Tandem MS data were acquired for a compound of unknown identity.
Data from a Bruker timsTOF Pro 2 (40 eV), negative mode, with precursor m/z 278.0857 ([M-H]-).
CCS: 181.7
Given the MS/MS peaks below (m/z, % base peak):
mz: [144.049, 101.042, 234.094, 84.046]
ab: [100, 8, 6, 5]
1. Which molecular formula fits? C14H17NO3S
2. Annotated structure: C1(C(=O)NCc2ccc(C(=O)O)cc2)CCSCC1
